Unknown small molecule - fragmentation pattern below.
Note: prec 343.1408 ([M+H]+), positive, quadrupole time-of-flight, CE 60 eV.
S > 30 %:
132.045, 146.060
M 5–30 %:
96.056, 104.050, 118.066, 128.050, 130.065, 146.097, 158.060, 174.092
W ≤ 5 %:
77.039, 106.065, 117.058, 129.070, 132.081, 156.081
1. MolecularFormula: C17H18N4O4
2. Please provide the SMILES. O=C(O)Cn1ccc(NC(=O)CCC2Cc3ccccc3NC2=O)n1
